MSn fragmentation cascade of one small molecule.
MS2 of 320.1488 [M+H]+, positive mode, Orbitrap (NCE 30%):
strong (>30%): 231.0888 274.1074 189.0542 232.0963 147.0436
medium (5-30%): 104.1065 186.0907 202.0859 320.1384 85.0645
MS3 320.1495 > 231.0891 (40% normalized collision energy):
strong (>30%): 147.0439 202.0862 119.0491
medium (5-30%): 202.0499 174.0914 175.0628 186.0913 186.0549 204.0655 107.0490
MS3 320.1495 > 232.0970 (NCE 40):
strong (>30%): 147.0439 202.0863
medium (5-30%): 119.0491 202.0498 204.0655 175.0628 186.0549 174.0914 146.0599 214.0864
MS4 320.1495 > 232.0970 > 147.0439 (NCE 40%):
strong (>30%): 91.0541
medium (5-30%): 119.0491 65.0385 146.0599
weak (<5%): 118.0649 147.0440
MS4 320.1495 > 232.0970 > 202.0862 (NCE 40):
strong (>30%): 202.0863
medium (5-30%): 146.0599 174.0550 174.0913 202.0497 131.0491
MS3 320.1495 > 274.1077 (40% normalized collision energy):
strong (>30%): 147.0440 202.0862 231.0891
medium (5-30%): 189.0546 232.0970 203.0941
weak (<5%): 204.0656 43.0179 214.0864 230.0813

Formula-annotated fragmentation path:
C17H22NO5+ -(C4H9O2)-> C13H13NO3+
C17H22NO5+ -(C4H8O2)-> C13H14NO3+ -(C4H7NO)-> C9H7O2+
C17H22NO5+ -(C4H8O2)-> C13H14NO3+ -(CH2O)-> C12H12NO2+
C17H22NO5+ -(C2H6O)-> C15H16NO4+
Formula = C17H21NO5
Smiles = CCOCCCN1C(=O)C(O)=C(C(C)=O)C1c1ccc(O)cc1
